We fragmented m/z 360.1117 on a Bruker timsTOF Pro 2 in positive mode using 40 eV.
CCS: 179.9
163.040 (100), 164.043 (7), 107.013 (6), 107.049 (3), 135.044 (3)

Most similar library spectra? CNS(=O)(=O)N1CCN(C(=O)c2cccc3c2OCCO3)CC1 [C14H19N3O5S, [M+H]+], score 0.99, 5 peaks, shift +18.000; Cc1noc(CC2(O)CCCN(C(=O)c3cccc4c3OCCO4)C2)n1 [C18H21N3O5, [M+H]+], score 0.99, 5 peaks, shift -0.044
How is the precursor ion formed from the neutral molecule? [M+H]+
Predicted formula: C18H18ClN3O3
Major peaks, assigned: 163.040 C9H7O3+; 135.044 C8H7O2+; 107.049 C7H7O+; 107.013 C6H3O2+
What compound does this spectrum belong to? 1-(5-chloropyridin-2-yl)-4-(2,3-dihydro-1,4-benzodioxine-5-carbonyl)piperazine
SMILES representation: O=C(c1cccc2c1OCCO2)N1CCN(c2ccc(Cl)cn2)CC1
